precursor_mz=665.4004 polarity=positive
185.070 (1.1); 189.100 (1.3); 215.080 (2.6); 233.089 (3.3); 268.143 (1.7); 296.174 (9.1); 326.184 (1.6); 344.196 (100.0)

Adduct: [2M+Na]+
Formula: C17H27N3O3
Precursor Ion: C34H54N6NaO6+
Groups: amide, alcohol, imidazole
Smiles: CCn1ccnc1C1OCCC1C(=O)N(CC(C)(C)O)C1CC1
Instrument: Bruker timsTOF Pro 2
Collision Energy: 60 eV
Ccs: 246.1
